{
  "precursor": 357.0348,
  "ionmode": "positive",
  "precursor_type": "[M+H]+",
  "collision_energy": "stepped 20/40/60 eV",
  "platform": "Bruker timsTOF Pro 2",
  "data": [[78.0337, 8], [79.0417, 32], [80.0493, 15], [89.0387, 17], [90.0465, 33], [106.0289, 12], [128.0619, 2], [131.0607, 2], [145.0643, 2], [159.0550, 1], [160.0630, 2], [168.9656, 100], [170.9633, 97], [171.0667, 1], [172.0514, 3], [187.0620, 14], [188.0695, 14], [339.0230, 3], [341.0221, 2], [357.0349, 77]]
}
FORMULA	C16H13BrN4O
GROUPS	amide; benzene ring; pyridine; pyrazole; aryl bromide
SMILES	O=C(Nc1ccnn1Cc1cccc(Br)c1)c1cccnc1
